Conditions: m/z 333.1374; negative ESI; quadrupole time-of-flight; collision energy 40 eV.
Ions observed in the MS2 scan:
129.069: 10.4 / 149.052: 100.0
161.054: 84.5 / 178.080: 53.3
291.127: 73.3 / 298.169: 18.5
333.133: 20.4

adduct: [M-H]-
fragments: 291.127 C14H16FN4O2-, 161.054 C9H6FN2-, 149.052 C8H6FN2-
neutral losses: C2H2O (ketene) to 291.127
formula: C16H19FN4O3
rdbe: 9
smiles: CC(=O)N1CC(O)CC1C(=O)NCCc1nc2cc(F)ccc2[nH]1
